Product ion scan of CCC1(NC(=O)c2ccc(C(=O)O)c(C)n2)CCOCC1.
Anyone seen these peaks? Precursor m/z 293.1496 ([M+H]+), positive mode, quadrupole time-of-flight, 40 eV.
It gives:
dominant [> 30 %]: 136.040 [C7H6NO2+] | intermediate [5–30 %]: 93.034 [C6H5O+], 118.029 [C7H4NO+], 164.035 [C8H6NO3+], 181.061 [C8H9N2O3+] | minor [≤ 5 %]: 80.050 [C5H6N+], 90.034 [C6H4N+], 94.029 [C5H4NO+], 95.087 [C7H11+], 108.045 [C6H6NO+], 154.052
CCS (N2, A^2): 169.8
